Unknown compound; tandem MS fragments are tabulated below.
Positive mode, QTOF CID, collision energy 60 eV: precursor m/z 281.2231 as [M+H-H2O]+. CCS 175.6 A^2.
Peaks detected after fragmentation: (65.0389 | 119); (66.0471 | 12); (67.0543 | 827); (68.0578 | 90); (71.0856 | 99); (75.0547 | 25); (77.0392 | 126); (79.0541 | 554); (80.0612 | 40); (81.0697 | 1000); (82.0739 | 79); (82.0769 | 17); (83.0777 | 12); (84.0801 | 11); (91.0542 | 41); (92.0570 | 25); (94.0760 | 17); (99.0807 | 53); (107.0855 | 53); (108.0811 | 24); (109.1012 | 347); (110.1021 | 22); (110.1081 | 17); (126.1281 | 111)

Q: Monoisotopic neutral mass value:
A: 298.2256
Q: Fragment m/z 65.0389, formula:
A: C5H5+
Q: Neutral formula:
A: C16H30N2O3
Q: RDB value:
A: 3
Q: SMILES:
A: CC(C)CCC(=O)NCC(=O)NCC1(O)CCCCCC1
